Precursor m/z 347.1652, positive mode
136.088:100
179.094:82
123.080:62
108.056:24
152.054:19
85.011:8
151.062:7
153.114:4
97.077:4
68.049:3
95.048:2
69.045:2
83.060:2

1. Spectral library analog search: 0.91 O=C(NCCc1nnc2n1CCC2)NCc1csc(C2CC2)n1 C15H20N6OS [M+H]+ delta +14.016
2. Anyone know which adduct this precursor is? [M+H]+
3. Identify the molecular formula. C16H22N6OS
4. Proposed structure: CC(NC(=O)NCCc1nnc2n1CCC2)c1csc(C2CC2)n1
5. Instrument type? Bruker timsTOF Pro 2
6. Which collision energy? 60 eV
7. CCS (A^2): 184.2
